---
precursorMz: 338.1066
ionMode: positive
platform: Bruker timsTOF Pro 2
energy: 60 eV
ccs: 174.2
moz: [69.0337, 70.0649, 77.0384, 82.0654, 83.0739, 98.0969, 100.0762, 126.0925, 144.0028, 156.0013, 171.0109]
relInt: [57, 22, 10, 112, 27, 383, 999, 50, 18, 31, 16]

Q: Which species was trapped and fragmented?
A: [M+H]+
Q: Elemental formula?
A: C16H17ClFN3O2
Q: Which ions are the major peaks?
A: 126.0925 C7H12NO+; 100.0762 C5H10NO+; 98.0969 C6H12N+; 82.0654 C5H8N+; 69.0337 C4H5O+
Q: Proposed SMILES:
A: CC(Cc1nc(-c2ccc(F)cc2Cl)no1)N1CCCCC1=O
